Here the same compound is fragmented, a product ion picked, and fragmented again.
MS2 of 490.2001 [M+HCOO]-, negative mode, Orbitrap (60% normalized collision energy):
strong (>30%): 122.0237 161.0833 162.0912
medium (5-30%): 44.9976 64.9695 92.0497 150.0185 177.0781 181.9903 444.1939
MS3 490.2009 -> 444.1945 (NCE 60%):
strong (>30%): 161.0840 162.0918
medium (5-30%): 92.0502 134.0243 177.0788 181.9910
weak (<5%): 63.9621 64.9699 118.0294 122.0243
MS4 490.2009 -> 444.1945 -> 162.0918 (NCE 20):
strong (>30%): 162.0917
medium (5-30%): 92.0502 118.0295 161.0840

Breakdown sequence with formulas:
C24H32N3O6S- -(CH2O2)-> C23H30N3O4S- -(C13H18N2O3S)-> C10H12NO-
Question: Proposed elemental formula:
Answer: C23H31N3O4S
Question: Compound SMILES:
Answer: CC(C)C(=O)Nc1ccc(S(=O)(=O)NCCCN2CCOC(c3ccccc3)C2)cc1
